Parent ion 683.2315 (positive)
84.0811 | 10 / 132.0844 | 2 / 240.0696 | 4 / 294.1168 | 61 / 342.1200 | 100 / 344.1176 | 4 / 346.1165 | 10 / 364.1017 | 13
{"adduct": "[2M+H]+", "formula": "C16H23NO3S2", "fragments": "342.1200 C16H24NO3S2+, 294.1168 C15H20NO3S+, 240.0696 C11H14NO3S+, 84.0811 C5H10N+", "smiles": "CCS(=O)(=O)c1cccc(CC(=O)N2CCCC2CSC)c1", "name": "2-[3-(ethanesulfonyl)phenyl]-1-{2-[(methylsulfanyl)methyl]pyrrolidin-1-yl}ethan-1-one", "instrument": "Bruker timsTOF Pro 2", "collision_energy": "20/40/60 eV combined", "ccs": "239.4"}
